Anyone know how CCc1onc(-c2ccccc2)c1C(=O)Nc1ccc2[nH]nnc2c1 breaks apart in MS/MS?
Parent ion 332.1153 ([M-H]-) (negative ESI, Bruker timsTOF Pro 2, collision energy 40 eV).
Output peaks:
S (above 30% of base peak): 115.0315, 132.0445, 133.0526, 143.0367, 159.0317, 172.0753, 173.0826, 215.0826.
